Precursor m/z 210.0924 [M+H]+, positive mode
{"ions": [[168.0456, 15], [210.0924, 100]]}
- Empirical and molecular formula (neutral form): C11H12FNO2
- Suggested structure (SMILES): O=C(O)c1ccc(F)c(N2CCCC2)c1
- Instrument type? Orbitrap ID-X
- Which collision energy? NCE 20
